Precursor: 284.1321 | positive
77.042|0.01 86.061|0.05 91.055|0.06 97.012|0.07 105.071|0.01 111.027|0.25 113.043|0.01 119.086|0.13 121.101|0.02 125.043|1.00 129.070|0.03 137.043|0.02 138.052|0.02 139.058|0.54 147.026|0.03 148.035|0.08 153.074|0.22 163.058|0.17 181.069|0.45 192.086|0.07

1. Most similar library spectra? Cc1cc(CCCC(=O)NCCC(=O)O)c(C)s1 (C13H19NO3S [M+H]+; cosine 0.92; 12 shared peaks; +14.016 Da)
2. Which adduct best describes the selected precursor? [M+H]+
3. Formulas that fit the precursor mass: C14H21NO3S (+2.2 ppm), C10H20F2N3O2P (-4.6 ppm), C11H20ClF2N3O (-5.2 ppm), C15H14FN5 (+5.3 ppm); 18 CHNOPSFCl formulas within 10 ppm
4. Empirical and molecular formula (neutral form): C14H21NO3S
5. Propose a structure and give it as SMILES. Cc1cc(CCCC(=O)NCC(C)C(=O)O)c(C)s1
6. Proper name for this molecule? 3-[4-(2,5-dimethylthiophen-3-yl)butanamido]-2-methylpropanoic acid
7. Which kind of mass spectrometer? Bruker timsTOF Pro 2
8. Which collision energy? 40 eV
9. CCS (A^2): 161.8
